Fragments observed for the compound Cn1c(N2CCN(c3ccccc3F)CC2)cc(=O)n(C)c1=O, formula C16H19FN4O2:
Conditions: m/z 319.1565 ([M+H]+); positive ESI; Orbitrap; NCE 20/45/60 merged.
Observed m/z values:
<pre>
319.157 <999>
182.092 <391>
83.060 <243>
82.029 <133>
138.071 <125>
122.040 <109>
181.114 <109>
179.098 <104>
125.071 <99>
166.066 <99>
96.044 <88>
</pre>
